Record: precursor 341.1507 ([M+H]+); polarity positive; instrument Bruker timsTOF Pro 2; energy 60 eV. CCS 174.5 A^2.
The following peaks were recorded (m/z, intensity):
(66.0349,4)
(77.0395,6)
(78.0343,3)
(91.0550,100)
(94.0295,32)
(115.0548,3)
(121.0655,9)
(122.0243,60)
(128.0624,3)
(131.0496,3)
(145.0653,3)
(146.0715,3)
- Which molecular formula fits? C19H20N2O4
- Main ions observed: 146.0715 C10H10O+, 145.0653 C10H9O+, 122.0243 C6H4NO2+, 121.0655 C8H9O+, 94.0295 C5H4NO+, 91.0550 C7H7+, 77.0395 C6H5+, 66.0349 C4H4N+
- Annotated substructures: carboxylic acid, amide, methoxy, benzene ring, pyridine, pyrrolidine
- Predicted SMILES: COc1ccccc1CC1CCCN1C(=O)c1cccc(C(=O)O)n1
